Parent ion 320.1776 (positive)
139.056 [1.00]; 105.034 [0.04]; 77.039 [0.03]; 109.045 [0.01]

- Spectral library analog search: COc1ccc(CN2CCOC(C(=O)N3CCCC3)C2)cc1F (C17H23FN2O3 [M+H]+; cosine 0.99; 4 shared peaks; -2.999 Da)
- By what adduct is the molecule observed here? [M+H]+
- Formula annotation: C17H22FN3O2
- What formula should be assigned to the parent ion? C17H23FN3O2+
- Output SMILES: COc1ccc(CN2CCOCC2c2c(C)n[nH]c2C)cc1F
- Instrument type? Bruker timsTOF Pro 2
- Energy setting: 40 eV
- CCS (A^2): 176.5
